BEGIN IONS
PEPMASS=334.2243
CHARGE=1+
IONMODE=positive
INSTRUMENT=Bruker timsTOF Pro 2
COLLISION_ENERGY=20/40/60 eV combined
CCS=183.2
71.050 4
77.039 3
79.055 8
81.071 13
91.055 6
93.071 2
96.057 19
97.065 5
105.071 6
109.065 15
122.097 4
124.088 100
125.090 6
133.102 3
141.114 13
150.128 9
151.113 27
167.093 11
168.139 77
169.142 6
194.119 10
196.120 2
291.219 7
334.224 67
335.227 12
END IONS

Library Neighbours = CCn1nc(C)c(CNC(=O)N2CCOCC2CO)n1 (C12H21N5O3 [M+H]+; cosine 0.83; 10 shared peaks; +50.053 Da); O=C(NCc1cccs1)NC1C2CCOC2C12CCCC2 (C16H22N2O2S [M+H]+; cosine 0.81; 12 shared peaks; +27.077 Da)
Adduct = [M+H]+
Neutral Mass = 333.2165
Candidate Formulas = C17H27N5O2 (+1.6 ppm), C16H31NO6 (+5.7 ppm), C15H26F3N5 (+9.0 ppm); 13 CHNOPSFCl formulas within 10 ppm
Formula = C17H27N5O2
Smiles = C1CCC12CN(C(=O)NCc1nn(CC)nc1C)C2C1CCCO1
